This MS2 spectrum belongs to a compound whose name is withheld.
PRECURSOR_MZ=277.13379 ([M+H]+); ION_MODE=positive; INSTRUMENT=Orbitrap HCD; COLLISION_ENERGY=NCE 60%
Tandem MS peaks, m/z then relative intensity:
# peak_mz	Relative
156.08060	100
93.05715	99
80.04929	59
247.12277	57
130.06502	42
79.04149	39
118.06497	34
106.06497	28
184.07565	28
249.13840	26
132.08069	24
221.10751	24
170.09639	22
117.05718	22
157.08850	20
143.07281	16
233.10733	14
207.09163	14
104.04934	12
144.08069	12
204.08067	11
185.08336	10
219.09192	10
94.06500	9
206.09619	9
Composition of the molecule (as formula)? C18H16N2O. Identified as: SC66. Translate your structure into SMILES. O=C1C(=Cc2ccncc2)CCCC1=Cc1ccncc1.
